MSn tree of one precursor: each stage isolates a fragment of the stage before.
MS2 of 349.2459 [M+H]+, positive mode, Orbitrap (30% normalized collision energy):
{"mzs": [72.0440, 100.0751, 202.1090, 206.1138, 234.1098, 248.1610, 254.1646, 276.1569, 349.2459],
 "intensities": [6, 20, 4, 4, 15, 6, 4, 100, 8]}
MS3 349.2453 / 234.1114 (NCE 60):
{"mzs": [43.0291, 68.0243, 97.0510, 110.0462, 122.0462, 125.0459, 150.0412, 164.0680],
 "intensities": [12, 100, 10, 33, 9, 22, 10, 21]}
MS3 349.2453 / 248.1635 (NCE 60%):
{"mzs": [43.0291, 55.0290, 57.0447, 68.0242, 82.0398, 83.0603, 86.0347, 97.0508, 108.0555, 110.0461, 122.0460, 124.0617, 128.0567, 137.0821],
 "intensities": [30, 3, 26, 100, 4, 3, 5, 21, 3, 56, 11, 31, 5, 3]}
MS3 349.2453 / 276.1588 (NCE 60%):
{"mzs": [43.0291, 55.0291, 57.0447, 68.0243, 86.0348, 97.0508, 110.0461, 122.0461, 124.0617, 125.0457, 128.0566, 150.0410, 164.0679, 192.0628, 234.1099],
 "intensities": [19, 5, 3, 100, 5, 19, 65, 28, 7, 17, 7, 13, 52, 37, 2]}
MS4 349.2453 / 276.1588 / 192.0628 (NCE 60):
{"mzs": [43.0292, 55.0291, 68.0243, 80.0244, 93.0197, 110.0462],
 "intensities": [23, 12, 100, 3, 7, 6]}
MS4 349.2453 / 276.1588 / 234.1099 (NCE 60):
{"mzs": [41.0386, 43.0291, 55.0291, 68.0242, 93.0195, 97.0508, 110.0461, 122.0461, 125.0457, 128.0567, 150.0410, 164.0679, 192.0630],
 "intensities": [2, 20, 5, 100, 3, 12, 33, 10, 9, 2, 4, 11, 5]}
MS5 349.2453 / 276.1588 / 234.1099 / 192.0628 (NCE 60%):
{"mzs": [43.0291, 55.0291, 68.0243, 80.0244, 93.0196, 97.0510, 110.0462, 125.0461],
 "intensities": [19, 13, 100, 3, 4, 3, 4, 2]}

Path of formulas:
C16H29N8O+, minus C7H17N gives C9H12N7O+
C16H29N8O+, minus C4H11N gives C12H18N7O+, minus C3H6 gives C9H12N7O+, minus C3H6 gives C6H6N7O+
Formula	C16H28N8O
Smiles	CCN(CC)C(=O)CN(C#N)c1nc(NC(C)C)nc(NC(C)C)n1
